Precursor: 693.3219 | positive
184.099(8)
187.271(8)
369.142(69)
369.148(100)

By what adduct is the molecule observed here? [2M+H]+
Best-fit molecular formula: C18H23ClN4O
Deduce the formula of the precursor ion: C36H47Cl2N8O2+
What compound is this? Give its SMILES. Cn1c(CN2CCC(Oc3ccccc3Cl)C2)nnc1C1CCC1
Instrument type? Bruker timsTOF Pro 2
Energy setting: 60 eV
Collision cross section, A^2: 244.3
